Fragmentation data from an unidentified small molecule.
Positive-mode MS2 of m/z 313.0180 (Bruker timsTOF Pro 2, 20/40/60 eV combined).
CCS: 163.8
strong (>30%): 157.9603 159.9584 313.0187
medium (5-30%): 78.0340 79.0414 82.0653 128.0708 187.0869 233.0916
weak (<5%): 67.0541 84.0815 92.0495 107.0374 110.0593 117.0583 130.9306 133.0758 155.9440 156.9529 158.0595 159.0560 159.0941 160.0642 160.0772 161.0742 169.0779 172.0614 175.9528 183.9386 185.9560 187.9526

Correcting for [M+H]+, the parent compound comes out at 313.0180 - 1.0073 = 312.0107 Da.
The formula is C12H13BrN2O3 (-0.7 ppm, RDBE 7).
Here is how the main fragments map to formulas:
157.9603 C5H5BrN+, loss of C7H9NO3
128.0708 C6H10NO2+, loss of C6H4BrNO
82.0653 C5H8N+, loss of C7H6BrNO3
79.0414 C5H5N+, loss of C7H9BrNO3
78.0340 C5H4N+, loss of C7H10BrNO3
Which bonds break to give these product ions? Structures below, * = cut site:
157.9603 *c1ccncc1Br
128.0708 *N1CCC(C(=O)O)CC1
82.0653 *C1CCN(*)CC1
79.0414 *c1ccncc1*
It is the C12H13BrN2O3 compound drawn as O=C(O)C1CCN(C(=O)c2ccncc2Br)CC1.
